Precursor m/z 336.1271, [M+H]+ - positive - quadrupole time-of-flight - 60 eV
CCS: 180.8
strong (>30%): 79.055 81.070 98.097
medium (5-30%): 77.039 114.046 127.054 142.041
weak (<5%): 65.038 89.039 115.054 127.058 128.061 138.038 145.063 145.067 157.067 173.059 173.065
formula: C17H21NO4S
smiles: COc1ccc(S(=O)(=O)NC2CCCCC2O)c2ccccc12
name: N-[(1S,2S)-2-hydroxycyclohexyl]-4-methoxynaphthalene-1-sulfonamide
